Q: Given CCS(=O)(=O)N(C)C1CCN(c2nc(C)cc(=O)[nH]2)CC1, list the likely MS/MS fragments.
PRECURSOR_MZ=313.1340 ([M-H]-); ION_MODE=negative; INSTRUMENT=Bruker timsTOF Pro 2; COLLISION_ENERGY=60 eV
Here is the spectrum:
# 0-5%
107.0255 [C5H3N2O-],108.0563 [C5H6N3-],138.0671 [C6H8N3O-],148.0516 [C7H6N3O-]
# 5-30%
63.9630 [O2S-],64.9707 [HO2S-],92.9889 [CH3NO2S-],107.0617,109.0409 [C5H5N2O-],122.0272 [C3H8NO2S-],124.0514 [C5H6N3O-],134.0357 [C6H4N3O-],136.0507 [C6H6N3O-],150.0672 [C7H8N3O-],152.0822 [C7H10N3O-]
# 30-100%
93.9971 [CH4NO2S-]
CCS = 180.3
